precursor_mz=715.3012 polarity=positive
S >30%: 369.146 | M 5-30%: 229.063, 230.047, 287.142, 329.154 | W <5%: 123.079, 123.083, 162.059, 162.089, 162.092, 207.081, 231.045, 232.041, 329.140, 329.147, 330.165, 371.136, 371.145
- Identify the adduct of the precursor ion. [2M+Na]+
- What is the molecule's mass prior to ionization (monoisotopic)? 346.1562
- Provide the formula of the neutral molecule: C15H26N2O5S
- Assign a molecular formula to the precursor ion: C30H52N4NaO10S2+
- Peak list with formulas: 287.142 C13H23N2O3S+
- What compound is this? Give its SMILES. CS(=O)(=O)N1CCC(C(=O)NC2(CC(=O)O)CCCCC2)CC1
- Compound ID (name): 2-[1-(1-methanesulfonylpiperidine-4-amido)cyclohexyl]acetic acid
- Instrument: Bruker timsTOF Pro 2
- Which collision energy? 60 eV
- CCS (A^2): 255.1
